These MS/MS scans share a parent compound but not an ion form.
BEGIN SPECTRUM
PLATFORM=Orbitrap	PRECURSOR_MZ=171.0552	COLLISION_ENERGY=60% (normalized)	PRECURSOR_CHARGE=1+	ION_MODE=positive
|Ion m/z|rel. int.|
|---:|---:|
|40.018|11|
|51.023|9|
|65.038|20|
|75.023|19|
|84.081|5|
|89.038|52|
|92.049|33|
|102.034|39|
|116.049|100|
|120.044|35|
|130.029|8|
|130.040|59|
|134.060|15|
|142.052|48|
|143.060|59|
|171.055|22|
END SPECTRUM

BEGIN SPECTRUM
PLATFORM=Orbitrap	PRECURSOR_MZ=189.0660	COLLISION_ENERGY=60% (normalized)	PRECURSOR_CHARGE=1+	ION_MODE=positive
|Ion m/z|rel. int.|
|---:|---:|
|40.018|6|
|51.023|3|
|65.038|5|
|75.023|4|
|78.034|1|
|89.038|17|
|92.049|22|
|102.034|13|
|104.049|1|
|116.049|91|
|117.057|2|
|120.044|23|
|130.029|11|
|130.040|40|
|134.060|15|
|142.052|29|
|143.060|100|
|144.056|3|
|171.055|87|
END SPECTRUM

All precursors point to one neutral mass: 188.0585 from 171.0552 as [M+H-H2O]+, 188.0587 from 189.0660 as [M+H]+.
formula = C10H8N2O2
fragments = from the [M+H-H2O]+ precursor, 143.060 C9H7N2+, 142.052 C9H6N2+, 89.038 C7H5+, 75.023 C6H3+
smiles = O=C(O)c1ccccc1-c1ncc[nH]1
name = 2-(1H-imidazol-2-yl)benzoic acid
